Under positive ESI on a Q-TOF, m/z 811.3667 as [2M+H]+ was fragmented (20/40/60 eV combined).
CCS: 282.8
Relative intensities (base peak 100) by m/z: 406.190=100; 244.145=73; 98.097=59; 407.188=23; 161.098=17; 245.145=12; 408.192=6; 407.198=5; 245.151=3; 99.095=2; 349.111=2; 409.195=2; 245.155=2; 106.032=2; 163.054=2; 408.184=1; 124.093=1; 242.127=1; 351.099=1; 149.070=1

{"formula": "C22H23N5O3", "groups": "amide, benzene ring, pyridine", "name": "N-{2-oxo-2-[2-(5-phenyl-1,2,4-oxadiazol-3-yl)azepan-1-yl]ethyl}pyridine-3-carboxamide", "smiles": "O=C(NCC(=O)N1CCCCCC1c1noc(-c2ccccc2)n1)c1cccnc1"}
